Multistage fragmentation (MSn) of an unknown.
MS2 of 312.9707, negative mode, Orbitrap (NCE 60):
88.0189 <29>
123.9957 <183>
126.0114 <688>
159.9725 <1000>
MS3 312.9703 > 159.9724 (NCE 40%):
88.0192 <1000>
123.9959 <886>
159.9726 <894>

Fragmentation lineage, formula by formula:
C13H8Cl3N2O- -(C7H4ClNO)-> C6H4Cl2N-
1. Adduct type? [M-H]-
2. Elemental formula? C13H9Cl3N2O
3. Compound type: Benzene and substituted derivatives / Halobenzenes
4. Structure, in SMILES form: O=C(Nc1ccc(Cl)cc1)Nc1ccc(Cl)c(Cl)c1
5. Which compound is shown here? Triclocarban
